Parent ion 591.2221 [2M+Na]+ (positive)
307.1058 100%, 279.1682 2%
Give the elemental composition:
C16H16N2O3
Which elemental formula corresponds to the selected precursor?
C32H32N4NaO6+
Annotate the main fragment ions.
307.1058 C16H16N2NaO3+
MS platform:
Bruker timsTOF Pro 2
Collision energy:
20 eV
Collision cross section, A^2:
243.3
